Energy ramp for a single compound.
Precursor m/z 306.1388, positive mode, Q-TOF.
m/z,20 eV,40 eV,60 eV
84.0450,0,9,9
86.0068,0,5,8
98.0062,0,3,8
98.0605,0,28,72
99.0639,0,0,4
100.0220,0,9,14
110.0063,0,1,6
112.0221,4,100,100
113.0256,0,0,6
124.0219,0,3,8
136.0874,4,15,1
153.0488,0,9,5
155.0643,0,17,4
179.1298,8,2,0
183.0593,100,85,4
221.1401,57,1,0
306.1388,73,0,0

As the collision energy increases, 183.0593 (C8H11N2OS+) gives way to 112.0221 (C5H6NS+) as the dominant ion.
{"adduct": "[M+H]+", "fragments": "221.1401 C11H17N4O+; 183.0593 C8H11N2OS+; 155.0643 C7H11N2S+; 136.0874 C7H10N3+; 112.0221 C5H6NS+; 100.0220 C4H6NS+; 98.0605 C5H8NO+", "formula": "C14H19N5OS", "smiles": "Cc1nnc(CN2CCOC(c3nccs3)C2)n1C1CC1"}
